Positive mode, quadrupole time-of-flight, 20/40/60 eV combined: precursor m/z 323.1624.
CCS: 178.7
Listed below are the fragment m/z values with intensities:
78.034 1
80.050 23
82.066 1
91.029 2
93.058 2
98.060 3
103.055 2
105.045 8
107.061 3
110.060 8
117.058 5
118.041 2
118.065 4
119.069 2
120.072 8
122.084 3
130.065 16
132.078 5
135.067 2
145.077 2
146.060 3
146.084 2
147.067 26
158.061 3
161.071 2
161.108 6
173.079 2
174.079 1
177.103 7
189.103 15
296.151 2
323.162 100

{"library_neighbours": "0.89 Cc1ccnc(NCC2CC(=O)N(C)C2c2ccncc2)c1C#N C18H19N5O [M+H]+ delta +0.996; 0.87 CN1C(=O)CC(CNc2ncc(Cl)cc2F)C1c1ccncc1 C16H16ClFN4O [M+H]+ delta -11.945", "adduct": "[M+H]+", "formula": "C17H18N6O", "smiles": "Cc1cc(C#N)nc(NCC2CC(=O)N(C)C2c2ccncc2)n1"}
